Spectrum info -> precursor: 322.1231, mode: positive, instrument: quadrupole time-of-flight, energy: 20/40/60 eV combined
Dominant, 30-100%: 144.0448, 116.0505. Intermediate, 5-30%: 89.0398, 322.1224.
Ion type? [M+H]+. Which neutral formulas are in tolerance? C11H18F2N5O2P (-2.5 ppm), C15H19N3O3S (+3.5 ppm), C9H20N7O2PS (+6.7 ppm); 53 CHNOPSFCl formulas within 10 ppm. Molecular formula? C15H19N3O3S. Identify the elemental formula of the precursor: C15H20N3O3S+. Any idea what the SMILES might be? CC1CN(C(=O)c2ccc3[nH]ccc3c2)CCN1S(C)(=O)=O.
